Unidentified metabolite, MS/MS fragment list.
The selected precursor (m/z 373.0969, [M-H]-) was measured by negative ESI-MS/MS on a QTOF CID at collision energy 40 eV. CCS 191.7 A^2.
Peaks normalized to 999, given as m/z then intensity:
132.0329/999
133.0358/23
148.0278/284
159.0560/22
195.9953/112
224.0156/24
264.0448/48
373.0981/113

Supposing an [M-H]- ion, M works out to 373.0969 + 1.0073 = 374.1042 Da.
138 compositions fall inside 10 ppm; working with C17H18N4O4S (-1.9 ppm; RDBE 11).
Candidate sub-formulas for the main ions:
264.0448 C11H10N3O3S-, loss of C6H7NO
132.0329 C7H4N2O-, loss of C10H13N2O3S
Fragment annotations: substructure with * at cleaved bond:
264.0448 *C1CCN(S(=O)(=O)c2ccc3[nH]c(=O)[nH]c3c2)C1
132.0329 *c1ccc2[nH]c(=O)[nH]c2c1
The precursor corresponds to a C17H18N4O4S species with structure Cc1ccc(OC2CCN(S(=O)(=O)c3ccc4[nH]c(=O)[nH]c4c3)C2)cn1.
